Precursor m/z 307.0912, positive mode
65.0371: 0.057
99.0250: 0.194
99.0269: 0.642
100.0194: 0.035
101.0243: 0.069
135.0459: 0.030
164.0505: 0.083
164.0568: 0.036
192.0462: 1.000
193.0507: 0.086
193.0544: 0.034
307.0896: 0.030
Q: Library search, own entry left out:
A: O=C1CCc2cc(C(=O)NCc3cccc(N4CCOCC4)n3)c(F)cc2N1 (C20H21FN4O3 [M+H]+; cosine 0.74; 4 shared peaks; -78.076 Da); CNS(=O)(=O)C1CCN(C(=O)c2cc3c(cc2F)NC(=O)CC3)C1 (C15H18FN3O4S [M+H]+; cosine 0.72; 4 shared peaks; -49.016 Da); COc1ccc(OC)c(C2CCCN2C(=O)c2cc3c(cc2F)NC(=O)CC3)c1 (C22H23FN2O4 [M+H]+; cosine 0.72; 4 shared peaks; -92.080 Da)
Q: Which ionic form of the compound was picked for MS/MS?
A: [M+H-H2O]+
Q: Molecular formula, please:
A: C15H17FN2O3S
Q: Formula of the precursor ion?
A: C15H16FN2O2S+
Q: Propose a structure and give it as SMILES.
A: O=C1CCc2cc(C(=O)NCC3(O)CCSC3)c(F)cc2N1
Q: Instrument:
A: Bruker timsTOF Pro 2
Q: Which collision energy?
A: 40 eV
Q: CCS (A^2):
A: 171.8
